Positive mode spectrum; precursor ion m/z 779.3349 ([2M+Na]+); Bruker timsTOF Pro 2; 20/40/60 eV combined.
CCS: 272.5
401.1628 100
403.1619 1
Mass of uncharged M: 378.1726. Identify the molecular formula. C18H26N4O3S.
